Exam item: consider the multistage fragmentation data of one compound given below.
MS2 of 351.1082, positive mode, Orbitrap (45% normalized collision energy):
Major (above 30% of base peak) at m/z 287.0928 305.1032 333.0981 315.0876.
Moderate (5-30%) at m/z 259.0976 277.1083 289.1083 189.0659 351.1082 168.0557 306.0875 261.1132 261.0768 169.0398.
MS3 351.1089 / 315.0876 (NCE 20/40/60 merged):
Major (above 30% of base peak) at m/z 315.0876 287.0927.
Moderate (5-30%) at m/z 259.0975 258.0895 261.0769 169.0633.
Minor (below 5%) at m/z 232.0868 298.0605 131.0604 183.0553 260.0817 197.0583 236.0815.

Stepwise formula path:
C18H15N4O4+, minus H4O2 gives C18H11N4O2+
The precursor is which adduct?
[M+H]+
Neutral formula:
C18H14N4O4
Compound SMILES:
O=C(O)c1cccc(Nc2ccnc(Nc3ccccc3C(=O)O)n2)c1
